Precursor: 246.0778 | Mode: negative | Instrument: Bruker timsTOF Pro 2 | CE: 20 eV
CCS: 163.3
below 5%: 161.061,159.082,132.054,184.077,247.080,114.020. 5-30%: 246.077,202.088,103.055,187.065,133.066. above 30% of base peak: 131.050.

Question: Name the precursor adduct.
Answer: [M-H]-
Question: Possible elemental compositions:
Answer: C5H15ClFN5O3 (+1.3 ppm), C13H13NO4 (+2.5 ppm), C14H9N5 (-2.9 ppm), C11H15F2NOS (+3.4 ppm); 13 CHNOPSFCl formulas within 10 ppm
Question: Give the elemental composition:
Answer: C13H13NO4
Question: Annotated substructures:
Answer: carboxylic acid, amide, benzene ring, furan
Question: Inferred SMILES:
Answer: Cc1c(C(=O)NC(C)C(=O)O)oc2ccccc12
